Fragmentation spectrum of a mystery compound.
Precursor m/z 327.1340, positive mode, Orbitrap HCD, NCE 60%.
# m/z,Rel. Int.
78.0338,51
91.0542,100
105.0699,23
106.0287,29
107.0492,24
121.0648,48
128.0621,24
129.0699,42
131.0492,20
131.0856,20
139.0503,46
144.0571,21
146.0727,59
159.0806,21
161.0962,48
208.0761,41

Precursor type [M+H]+; M(neutral) = 327.1340 - 1.0073 = 326.1267 Da.
28 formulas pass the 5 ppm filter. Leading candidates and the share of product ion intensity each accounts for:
C18H18N2O4 +0.2 ppm, 100%
C13H19ClN6O2 +2.8 ppm, 100%
C12H19N6O3P +3.4 ppm, 100%
Coverage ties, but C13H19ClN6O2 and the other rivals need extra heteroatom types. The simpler C18H18N2O4 is right (+0.2 ppm; RDBE 11).
Interpretation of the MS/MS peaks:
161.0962 C11H13O+, loss of C7H6N2O3
146.0727 C10H10O+, loss of C8H9N2O3
121.0648 C8H9O+, loss of C10H10N2O3
91.0542 C7H7+, loss of C11H12N2O4; benzyl/tropylium
78.0338 C5H4N+, loss of C13H15NO4
The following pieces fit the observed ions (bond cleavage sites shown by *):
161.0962 *C(c1ccc(OC)cc1)C1CC1
146.0727 *Oc1ccc(C(*)C2CC2)cc1
121.0648 *C(*)c1ccc(OC)cc1
78.0338 *c1ccnc(*)c1
In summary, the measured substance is COc1ccc(C(NC(=O)c2cc(C(=O)O)ccn2)C2CC2)cc1, of composition C18H18N2O4.
